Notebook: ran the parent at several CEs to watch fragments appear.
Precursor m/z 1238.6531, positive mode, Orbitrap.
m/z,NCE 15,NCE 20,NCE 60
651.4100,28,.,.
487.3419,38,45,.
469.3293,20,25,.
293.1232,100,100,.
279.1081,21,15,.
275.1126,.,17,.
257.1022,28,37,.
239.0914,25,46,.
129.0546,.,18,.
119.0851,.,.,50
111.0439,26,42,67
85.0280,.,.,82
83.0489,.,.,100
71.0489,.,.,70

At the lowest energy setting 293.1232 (C12H21O8+) is the base peak; at the highest, 83.0489 (C5H7O+) is.
Question: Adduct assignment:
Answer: [M+NH4]+
Question: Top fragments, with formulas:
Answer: 651.4100 C36H59O10+; 293.1232 C12H21O8+; 279.1081 C11H19O8+; 275.1126 C12H19O7+; 257.1022 C12H17O6+; 239.0914 C12H15O5+; 129.0546 C6H9O3+; 111.0439 C6H7O2+
Question: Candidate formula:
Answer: C59H96O26
Question: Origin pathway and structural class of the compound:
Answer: Terpenoids / Triterpenoids / Oleanane triterpenoids
Question: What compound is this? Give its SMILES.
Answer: CC1OC(OC2C(O)COC(OC3C(C)OC(OC4C(OC(=O)C56CCC(C)(C)CC5C5=CCC7C8(C)CC(O)C(OC9OC(C)C(O)C(O)C9O)C(C)(CO)C8CCC7(C)C5(C)CC6O)OC(C)C(O)C4O)C(O)C3O)C2O)C(O)C(O)C1O
